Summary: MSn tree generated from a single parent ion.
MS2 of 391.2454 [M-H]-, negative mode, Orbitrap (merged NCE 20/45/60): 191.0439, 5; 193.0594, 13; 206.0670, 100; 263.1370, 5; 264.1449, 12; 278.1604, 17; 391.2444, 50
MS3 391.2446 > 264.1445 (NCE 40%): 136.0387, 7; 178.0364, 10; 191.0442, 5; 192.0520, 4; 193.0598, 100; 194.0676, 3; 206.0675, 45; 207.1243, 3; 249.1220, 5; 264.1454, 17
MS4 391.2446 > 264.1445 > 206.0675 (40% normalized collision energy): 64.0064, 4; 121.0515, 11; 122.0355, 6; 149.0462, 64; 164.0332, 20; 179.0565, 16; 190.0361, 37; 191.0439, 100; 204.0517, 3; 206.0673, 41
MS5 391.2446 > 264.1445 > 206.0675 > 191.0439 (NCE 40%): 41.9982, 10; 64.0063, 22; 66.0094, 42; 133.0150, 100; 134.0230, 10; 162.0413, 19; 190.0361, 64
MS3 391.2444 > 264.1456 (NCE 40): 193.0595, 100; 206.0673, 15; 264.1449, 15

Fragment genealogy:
C19H31N6O3- -(C7H13NO)-> C12H18N5O2-
Formula: C19H32N6O3
Smiles: CC(C)CCNC(=O)Cn1c(NCCC(C)C)nc2c1c(=O)n(C)c(=O)n2C
